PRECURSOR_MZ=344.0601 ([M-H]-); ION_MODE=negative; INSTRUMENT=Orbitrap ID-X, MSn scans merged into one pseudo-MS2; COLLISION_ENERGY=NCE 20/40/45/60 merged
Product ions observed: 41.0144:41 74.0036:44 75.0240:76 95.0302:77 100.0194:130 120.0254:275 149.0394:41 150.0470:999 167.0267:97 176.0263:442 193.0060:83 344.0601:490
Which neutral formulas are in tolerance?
C17H13ClFN3O2 (-1.9 ppm), C19H17Cl2NO (-3.9 ppm), C11H18Cl2FN3O4 (+4.5 ppm), C10H18ClFN3O5P (+5.0 ppm); 47 CHNOPSFCl formulas within 5 ppm
Formula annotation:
C17H13ClFN3O2
Which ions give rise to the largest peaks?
176.0263 C8H3FN3O-, 167.0267 C9H8ClO-, 150.0470 C7H5FN3-, 120.0254 C7H3FN-, 100.0194 C7H2N-
SMILES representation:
O=C(Nc1n[nH]c2ccc(F)cc12)C1CCOc2ccc(Cl)cc21
